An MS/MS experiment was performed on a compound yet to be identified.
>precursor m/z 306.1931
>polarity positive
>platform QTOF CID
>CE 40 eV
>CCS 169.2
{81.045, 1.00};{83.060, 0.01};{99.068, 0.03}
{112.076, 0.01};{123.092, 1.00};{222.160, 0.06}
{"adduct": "[M+H]+", "formula": "C15H23N5O2", "groups": "tertiary amine; morpholine; pyrazole", "smiles": "Cc1noc(C2C(C)OCCN2Cc2ccn(C(C)C)n2)n1"}
